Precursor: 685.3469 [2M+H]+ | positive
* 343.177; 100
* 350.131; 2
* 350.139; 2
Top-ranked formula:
C18H22N4O3
MS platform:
Bruker timsTOF Pro 2
Collision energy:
20 eV
Collision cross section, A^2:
260.2
